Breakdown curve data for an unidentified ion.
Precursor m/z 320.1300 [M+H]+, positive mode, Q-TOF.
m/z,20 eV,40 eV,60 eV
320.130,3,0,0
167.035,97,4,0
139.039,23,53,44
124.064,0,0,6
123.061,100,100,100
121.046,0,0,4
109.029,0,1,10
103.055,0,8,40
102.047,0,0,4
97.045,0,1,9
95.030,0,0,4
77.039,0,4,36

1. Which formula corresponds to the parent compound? C17H18FNO4
2. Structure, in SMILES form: Cc1cc(F)ccc1CN(C)C(=O)COc1c(C)occc1=O
